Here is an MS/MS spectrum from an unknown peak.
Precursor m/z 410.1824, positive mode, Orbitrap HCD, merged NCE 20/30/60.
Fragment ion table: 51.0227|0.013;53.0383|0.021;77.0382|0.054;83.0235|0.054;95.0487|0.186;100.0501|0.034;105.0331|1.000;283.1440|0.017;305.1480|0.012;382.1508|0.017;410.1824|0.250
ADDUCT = [M+H]+
NEUTRAL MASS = 409.1750
FRAGMENTS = 105.0331 C7H5O+, 77.0382 C6H5+
DIAGNOSTIC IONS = 105.0331 = benzoyl, 77.0382 = phenyl
FORMULA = C21H23N5O4
SMILES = CCOc1cc(Nc2nc(=O)[nH]nc2C)c(OCC)cc1NC(=O)c1ccccc1
